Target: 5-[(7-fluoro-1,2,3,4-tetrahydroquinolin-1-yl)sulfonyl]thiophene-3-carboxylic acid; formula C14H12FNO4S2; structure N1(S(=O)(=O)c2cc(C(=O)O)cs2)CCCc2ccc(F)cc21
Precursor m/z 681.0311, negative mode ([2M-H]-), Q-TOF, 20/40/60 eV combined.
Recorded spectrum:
80.980 [6] "C4HS-", 150.073 [62] "C9H9FN-", 214.034 [56] "C9H9FNO2S-", 232.060 [3], 340.011 [100] "C14H11FNO4S2-"
